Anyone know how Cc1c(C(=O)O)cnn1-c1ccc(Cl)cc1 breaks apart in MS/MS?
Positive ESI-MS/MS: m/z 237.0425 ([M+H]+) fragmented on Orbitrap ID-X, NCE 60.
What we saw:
130.065	999
152.026	740
139.005	671
131.073	650
129.010	542
117.057	472
155.060	232	C10H7N2+
125.015	186	C7H6Cl+
